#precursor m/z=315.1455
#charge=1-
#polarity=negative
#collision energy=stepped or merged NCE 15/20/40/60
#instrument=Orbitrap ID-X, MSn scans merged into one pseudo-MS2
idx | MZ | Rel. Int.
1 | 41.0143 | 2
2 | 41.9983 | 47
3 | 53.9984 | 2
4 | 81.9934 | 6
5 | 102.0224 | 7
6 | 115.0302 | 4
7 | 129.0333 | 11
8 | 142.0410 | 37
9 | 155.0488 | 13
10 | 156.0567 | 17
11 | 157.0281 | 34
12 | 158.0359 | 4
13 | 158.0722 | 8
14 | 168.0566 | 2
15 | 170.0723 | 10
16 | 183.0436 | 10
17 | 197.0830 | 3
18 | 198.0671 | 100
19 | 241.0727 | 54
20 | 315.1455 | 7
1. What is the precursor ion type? [M-H]-
2. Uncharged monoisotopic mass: 316.1535
3. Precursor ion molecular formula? C16H19N4O3-
4. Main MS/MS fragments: 241.0727 C12H9N4O2-; 198.0671 C11H8N3O-; 41.9983 CNO-
5. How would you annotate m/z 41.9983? CNO-
6. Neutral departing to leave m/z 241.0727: C4H10O
7. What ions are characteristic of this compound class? 41.9983 = cyanate
8. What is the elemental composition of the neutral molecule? C16H20N4O3
9. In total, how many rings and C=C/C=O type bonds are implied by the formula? 9
10. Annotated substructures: lactam, aniline nitrogen, nitrile, carbamate, benzene ring
11. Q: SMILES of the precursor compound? CC1Nc2cc(C#N)ccc2NC(=O)C1NC(=O)OC(C)(C)C
